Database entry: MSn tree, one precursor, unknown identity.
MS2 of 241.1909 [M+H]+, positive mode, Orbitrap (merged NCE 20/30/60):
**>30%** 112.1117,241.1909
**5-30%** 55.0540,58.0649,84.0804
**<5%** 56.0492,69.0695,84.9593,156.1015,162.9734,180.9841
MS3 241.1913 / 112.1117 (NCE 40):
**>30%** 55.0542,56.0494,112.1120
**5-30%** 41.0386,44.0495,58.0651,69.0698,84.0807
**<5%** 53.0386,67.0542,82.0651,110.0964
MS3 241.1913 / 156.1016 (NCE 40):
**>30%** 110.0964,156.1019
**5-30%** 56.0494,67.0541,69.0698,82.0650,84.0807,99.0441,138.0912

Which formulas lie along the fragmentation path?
C13H25N2O2+, minus C6H11NO2 gives C7H14N+
C13H25N2O2+, minus C5H11N gives C8H14NO2+
formula: C13H24N2O2
smiles: CCN1CCC(N2CCC(C(=O)O)CC2)CC1
